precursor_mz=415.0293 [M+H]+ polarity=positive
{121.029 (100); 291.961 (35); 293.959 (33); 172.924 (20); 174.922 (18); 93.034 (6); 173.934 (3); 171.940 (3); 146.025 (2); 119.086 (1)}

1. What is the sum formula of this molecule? C19H15BrN2O4
2. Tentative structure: COc1ccccc1NC(=O)c1ccc(NC(=O)c2ccc(Br)o2)cc1
3. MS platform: Bruker timsTOF Pro 2
4. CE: 40 eV
5. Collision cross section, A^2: 196.4
